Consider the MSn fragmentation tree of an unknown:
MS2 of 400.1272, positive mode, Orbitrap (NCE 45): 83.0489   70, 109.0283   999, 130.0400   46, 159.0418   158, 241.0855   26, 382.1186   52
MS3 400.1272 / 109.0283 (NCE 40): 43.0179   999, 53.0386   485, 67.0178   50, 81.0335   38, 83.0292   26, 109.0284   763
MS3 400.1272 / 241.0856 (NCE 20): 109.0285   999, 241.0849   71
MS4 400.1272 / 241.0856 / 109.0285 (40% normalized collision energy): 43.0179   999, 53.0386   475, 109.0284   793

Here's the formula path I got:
C21H17F3N3O2+, minus C15H12F3N3 gives C6H5O2+
C21H17F3N3O2+, minus C8H6F3 gives C13H11N3O2+, minus C7H6N3 gives C6H5O2+
Ion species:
[M+H]+
Which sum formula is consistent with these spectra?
C21H16F3N3O2
Structural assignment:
Cc1occc1C(=O)Nc1nn(Cc2ccc(C(F)(F)F)cc2)c2ccccc12
What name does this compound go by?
NP-G2-044
